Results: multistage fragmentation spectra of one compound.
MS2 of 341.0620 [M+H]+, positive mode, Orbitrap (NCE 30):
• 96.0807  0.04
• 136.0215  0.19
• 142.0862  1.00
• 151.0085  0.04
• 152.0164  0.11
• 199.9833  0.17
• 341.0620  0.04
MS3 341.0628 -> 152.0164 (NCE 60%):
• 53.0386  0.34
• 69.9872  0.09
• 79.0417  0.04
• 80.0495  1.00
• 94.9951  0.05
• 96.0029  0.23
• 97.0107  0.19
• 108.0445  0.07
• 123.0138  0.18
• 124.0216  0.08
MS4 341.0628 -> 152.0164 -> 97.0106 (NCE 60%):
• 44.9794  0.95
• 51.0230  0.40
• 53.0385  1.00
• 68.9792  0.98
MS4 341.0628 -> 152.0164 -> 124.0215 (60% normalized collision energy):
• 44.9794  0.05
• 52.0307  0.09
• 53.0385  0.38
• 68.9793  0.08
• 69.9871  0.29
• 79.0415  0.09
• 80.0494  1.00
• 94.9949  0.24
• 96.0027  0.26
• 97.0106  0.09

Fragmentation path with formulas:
C14H17N2O4S2+ -(C7H11NO3S)-> C7H6NOS+ -(C2HNO)-> C5H5S+
C14H17N2O4S2+ -(C7H11NO3S)-> C7H6NOS+ -(CO)-> C6H6NS+
Formula	C14H16N2O4S2
Smiles	CCC1C(C(=O)O)CCN1S(=O)(=O)c1cnc2ccsc2c1
